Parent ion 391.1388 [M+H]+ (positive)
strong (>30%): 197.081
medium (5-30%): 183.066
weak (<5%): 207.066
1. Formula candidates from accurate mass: C20H22O8 (+0.1 ppm), C23H25Cl2F (-0.5 ppm), C16H21ClF6N2 (+4.6 ppm); 74 CHNOPSFCl formulas within 5 ppm
2. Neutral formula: C20H22O8
3. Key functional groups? phenol; methoxy; benzene ring
4. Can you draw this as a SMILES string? COc1cc2c(c(OC)c1OC)OCC1c3cc(O)c(OC)c(OC)c3OC21
5. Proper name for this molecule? challenge-224
6. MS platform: Orbitrap ID-X
7. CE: NCE 20
